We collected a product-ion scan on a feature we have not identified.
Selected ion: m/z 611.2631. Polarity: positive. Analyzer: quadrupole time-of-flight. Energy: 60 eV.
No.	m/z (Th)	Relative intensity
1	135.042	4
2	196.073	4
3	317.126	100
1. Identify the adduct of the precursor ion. [2M+Na]+
2. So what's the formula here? C18H18N2O2
3. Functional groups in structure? amide, benzene ring
4. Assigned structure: O=C(Nc1noc2c1CCCC2)C1C2Cc3ccccc3C21
